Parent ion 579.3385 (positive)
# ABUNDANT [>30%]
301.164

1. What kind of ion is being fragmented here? [2M+Na]+
2. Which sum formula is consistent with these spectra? C14H22N4O2
3. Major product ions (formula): 301.164 C14H22N4NaO2+
4. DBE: 6
5. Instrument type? Bruker timsTOF Pro 2
6. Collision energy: stepped 20/40/60 eV
7. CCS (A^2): 242.0
